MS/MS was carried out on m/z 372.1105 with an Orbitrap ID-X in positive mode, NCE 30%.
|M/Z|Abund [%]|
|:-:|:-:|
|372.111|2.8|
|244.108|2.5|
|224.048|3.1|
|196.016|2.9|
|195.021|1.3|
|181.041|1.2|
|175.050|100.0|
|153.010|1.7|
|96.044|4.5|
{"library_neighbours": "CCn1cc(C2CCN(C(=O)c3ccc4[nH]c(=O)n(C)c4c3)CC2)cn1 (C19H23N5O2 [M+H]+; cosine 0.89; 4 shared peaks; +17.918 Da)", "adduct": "[M+H]+", "formula": "C19H18ClN3O3", "fragments": "224.048 C11H11ClNO2+; 175.050 C9H7N2O2+; 96.044 C5H6NO+", "groups": "amide, benzene ring, pyrrolidine, imidazole, aryl chloride", "smiles": "Cn1c(=O)[nH]c2cc(C(=O)N3CCC(Oc4ccccc4Cl)C3)ccc21"}
